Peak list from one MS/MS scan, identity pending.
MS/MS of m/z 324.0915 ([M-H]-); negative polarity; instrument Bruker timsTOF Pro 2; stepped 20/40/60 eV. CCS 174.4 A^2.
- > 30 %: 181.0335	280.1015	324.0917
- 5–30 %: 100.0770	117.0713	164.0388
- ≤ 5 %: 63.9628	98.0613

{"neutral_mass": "325.0984", "precursor_ion": "C15H18NO5S-", "fragments": "280.1015 C14H18NO3S-, 181.0335 C9H9O2S-, 164.0388 C5H10NO3S-, 117.0713 C9H9-, 100.0770 C5H10NO-, 98.0613 C5H8NO-", "neutral_losses": "CO2 (carbon dioxide) to 280.1015", "formula": "C15H19NO5S", "rdbe": "7", "groups": "carboxylic acid; sulfonamide; benzene ring", "smiles": "O=C(O)C(NS(=O)(=O)C1CC1c1ccccc1)C1CCCO1", "name": "rac-2-(oxolan-2-yl)-2-[(1R,2S)-2-phenylcyclopropanesulfonamido]acetic acid"}
